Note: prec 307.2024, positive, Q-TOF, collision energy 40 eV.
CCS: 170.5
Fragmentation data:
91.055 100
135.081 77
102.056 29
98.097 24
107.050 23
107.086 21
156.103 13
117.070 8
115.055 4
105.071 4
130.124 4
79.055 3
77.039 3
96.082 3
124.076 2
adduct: [M+H]+
candidate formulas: C10H26N8OS (+0.3 ppm), C17H26N2O3 (+2.6 ppm), C15H23FN6 (-5.6 ppm), C10H23FN8O2 (+7.6 ppm), C12H24F2N6O (-9.3 ppm); 14 CHNOPSFCl formulas within 10 ppm
formula: C17H26N2O3
fragments: 156.103 C8H14NO2+; 135.081 C9H11O+; 117.070 C9H9+; 115.055 C9H7+; 107.086 C8H11+; 107.050 C7H7O+; 98.097 C6H12N+; 91.055 C7H7+
smiles: CCOc1ccccc1CNC(=O)N1CCCC(OC)CC1
